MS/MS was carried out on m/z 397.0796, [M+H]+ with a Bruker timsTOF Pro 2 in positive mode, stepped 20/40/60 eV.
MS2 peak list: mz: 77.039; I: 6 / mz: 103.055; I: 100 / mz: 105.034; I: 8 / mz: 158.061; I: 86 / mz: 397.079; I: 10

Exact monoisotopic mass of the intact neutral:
396.0715
Write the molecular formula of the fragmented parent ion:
C19H17N4O2S2+
Product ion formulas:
158.061 C10H8NO+; 105.034 C7H5O+; 77.039 C6H5+
Which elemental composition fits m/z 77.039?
C6H5+
m/z 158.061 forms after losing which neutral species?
C9H9N3OS2
Structurally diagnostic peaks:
77.039 = phenyl
Formula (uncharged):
C19H16N4O2S2
Total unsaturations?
14
Identify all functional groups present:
methoxy, aniline nitrogen, thioether, benzene ring
Name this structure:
N-(2-methoxyphenyl)-5-{[(5-phenyl-1,3-oxazol-2-yl)methyl]sulfanyl}-1,3,4-thiadiazol-2-amine
Structure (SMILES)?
COc1ccccc1Nc1nnc(SCc2ncc(-c3ccccc3)o2)s1
